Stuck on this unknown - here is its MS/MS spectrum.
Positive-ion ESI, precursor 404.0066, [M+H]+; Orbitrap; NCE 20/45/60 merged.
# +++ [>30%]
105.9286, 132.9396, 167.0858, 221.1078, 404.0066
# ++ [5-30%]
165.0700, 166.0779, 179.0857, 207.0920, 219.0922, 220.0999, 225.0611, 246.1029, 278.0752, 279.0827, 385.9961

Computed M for [M+H]+: 404.0066 - 1.0073 = 402.9993
Allowing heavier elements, C17H14BrN3O2S fits at +0.8 ppm (RDBE 12).
Proposed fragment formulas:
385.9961 C17H13BrN3OS+, loss of water (H2O)
279.0827 C16H13N3S+, loss of CH2BrO2
278.0752 C16H12N3S+, loss of CH3BrO2
219.0922 C15H11N2+, loss of C2H4BrNO2S
167.0858 C13H11+, loss of C4H4BrN3O2S
166.0779 C13H10+, loss of C4H5BrN3O2S
165.0700 C13H9+, loss of C4H6BrN3O2S
Assigned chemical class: Triazoles
This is Lesinurad (C17H14BrN3O2S): O=C(O)CSc1nnc(Br)n1-c1ccc(C2CC2)c2ccccc12
